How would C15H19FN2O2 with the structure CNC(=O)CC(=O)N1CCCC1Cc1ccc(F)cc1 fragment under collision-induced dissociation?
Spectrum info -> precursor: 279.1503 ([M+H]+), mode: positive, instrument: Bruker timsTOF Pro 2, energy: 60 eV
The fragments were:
83.029 12
109.045 100 C7H6F+
115.055 14 C9H7+
123.061 3 C8H8F+
133.045 10 C9H6F+
135.061 14 C9H8F+
146.050 12
147.059 3 C10H8F+
Ion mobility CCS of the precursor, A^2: 155.1
